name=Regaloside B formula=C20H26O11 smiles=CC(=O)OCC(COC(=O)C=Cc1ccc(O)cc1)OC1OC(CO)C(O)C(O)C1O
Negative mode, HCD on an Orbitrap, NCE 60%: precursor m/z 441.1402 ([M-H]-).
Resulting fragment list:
145.029	100	C9H5O2-
119.050	37	C8H7O-
59.013	24	C2H3O2-
163.039	22	C9H7O3-
117.034	15	C8H5O-
71.013	3	C3H3O2-
118.042	2	C8H6O-
